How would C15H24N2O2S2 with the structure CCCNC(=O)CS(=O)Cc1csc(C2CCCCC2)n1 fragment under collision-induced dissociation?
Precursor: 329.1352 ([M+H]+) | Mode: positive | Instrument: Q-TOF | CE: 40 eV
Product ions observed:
70.996 4
83.086 3 C6H11+
98.007 9 C4H4NS+
110.097 6
112.022 4 C5H6NS+
180.085 100 C10H14NS+
181.093 88 C10H15NS+
